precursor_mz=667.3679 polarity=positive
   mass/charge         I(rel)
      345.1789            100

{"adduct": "[2M+Na]+", "formula": "C17H26N2O4", "fragments": "345.1789 C17H26N2NaO4+", "rdbe": "6", "instrument": "Bruker timsTOF Pro 2", "collision_energy": "20 eV", "ccs": "247.0"}
